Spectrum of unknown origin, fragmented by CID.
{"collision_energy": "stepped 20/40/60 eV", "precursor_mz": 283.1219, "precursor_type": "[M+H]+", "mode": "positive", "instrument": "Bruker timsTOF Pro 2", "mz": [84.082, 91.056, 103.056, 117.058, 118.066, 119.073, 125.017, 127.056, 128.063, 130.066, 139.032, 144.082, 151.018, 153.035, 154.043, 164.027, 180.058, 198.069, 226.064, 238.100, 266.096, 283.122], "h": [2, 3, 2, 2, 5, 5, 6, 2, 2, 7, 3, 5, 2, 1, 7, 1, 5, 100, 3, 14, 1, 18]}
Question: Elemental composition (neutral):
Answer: C14H19ClN2O2
Question: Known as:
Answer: 2-amino-1-[2-(2-chlorophenyl)morpholin-4-yl]-2-methylpropan-1-one
Question: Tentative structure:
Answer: c1(Cl)ccccc1C1CN(C(=O)C(C)(C)N)CCO1
